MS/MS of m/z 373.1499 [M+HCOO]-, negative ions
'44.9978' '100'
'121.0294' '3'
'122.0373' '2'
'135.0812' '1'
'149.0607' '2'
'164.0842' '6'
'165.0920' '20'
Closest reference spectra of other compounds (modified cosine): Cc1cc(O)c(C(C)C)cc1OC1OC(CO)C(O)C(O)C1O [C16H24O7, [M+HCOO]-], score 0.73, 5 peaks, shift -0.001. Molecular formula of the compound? C16H24O7. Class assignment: Prenol lipids / Terpene glycosides. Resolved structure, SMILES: CC(C)c1ccc(CO)cc1OC1OC(CO)C(O)C(O)C1O. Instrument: Orbitrap ID-X. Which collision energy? NCE 60.
